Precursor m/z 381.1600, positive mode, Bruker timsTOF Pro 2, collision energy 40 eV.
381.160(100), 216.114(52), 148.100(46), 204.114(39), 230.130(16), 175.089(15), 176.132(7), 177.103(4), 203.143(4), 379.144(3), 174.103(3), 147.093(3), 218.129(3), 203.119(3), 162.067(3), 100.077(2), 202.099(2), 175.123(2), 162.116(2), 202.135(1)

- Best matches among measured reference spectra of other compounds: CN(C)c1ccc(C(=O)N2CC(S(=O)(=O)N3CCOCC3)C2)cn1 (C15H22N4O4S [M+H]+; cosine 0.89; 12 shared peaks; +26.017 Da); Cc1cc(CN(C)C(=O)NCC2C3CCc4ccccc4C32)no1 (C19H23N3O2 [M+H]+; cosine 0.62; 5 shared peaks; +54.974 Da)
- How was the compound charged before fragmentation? [M+H]+
- Monoisotopic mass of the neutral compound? 380.1518
- What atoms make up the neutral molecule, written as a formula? C17H24N4O4S
- Assign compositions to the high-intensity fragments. 216.114 C12H14N3O+; 204.114 C11H14N3O+; 148.100 C9H12N2+
- Please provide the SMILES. O=C(c1ccc(N2CCCC2)nc1)N1CC(S(=O)(=O)N2CCOCC2)C1
